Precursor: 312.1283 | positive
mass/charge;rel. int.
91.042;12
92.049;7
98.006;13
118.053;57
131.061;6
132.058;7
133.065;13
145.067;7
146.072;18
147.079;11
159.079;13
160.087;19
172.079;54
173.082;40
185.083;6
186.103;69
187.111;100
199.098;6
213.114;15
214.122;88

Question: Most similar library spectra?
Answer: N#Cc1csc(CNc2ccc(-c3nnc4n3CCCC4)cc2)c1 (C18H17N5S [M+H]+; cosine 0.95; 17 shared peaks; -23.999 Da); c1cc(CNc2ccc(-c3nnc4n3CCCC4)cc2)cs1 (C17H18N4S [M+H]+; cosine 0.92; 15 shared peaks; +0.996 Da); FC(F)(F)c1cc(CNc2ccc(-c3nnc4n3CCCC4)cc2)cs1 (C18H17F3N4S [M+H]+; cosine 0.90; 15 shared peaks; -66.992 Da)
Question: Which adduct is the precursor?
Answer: [M+H]+
Question: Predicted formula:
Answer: C16H17N5S
Question: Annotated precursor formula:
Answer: C16H18N5S+
Question: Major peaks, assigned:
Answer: 214.122 C12H14N4+, 213.114 C12H13N4+, 187.111 C11H13N3+, 186.103 C11H12N3+, 173.082 C9H9N4+
Question: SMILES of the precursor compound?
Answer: N(Cc1cnsc1)c1ccc(-c2nnc3n2CCCC3)cc1
Question: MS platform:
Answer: Bruker timsTOF Pro 2
Question: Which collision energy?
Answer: 60 eV
Question: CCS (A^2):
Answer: 181.2
